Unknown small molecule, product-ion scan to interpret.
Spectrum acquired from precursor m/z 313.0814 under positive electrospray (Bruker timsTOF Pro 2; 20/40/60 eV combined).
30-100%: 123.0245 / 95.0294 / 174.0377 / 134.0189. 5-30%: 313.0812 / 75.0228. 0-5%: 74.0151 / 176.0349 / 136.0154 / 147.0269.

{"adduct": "[M+H]+", "formula": "C17H13FN2OS", "groups": "amide, benzene ring, thiazole, aryl fluoride", "smiles": "c1cc(C(=O)NCc2nc(-c3ccccc3)cs2)ccc1F"}
